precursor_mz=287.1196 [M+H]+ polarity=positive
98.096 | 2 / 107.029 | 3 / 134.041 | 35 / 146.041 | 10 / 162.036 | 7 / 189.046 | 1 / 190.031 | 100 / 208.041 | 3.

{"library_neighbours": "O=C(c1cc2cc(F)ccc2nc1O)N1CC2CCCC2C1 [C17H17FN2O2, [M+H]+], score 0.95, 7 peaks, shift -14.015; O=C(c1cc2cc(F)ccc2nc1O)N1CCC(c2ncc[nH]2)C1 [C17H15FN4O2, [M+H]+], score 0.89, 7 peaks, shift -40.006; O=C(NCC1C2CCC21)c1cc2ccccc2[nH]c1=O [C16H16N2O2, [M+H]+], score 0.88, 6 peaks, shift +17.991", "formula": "C16H15FN2O2", "smiles": "O=C(c1cc2cc(F)ccc2nc1O)N1CC2CCC2C1", "instrument": "Bruker timsTOF Pro 2", "collision_energy": "40 eV", "ccs": "163.4"}
